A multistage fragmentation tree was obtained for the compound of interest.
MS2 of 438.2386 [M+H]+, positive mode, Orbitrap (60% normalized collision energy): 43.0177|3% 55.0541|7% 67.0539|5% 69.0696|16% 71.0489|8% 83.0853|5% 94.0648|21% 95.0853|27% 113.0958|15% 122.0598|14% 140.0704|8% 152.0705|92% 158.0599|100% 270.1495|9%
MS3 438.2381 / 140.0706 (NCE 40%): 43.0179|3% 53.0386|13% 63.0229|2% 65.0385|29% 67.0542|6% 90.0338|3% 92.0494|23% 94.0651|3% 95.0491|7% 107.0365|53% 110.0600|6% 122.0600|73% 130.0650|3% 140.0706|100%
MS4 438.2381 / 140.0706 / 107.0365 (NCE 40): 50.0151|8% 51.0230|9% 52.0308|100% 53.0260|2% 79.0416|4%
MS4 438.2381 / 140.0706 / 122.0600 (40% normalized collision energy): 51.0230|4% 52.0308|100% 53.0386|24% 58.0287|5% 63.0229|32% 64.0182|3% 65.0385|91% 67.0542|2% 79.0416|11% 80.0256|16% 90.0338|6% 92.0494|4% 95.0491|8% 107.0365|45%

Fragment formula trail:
C25H32N3O4+, minus C18H22N2O2 gives C7H10NO2+, minus CH5O gives C6H5NO+
C25H32N3O4+, minus C18H22N2O2 gives C7H10NO2+, minus H2O gives C7H8NO+
{"formula": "C25H31N3O4", "smiles": "COc1cc(C)[nH]c(=O)c1CNC(=O)c1c(C)n(C(C)C2CCOCC2)c2ccccc12"}
